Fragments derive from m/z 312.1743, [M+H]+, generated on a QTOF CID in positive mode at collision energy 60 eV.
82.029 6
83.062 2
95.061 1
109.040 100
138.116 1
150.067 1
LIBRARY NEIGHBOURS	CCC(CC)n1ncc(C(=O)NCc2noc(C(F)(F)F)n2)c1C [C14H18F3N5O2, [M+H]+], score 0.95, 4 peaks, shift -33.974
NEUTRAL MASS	311.1667
FORMULA	C15H25N3O2S
FRAGMENTS	109.040 C5H5N2O+; 82.029 C4H4NO+
GROUPS	amide, pyrazole
SMILES	Cc1c(C(=O)N2CC(C)S(=O)C(C)C2)cnn1CC(C)C
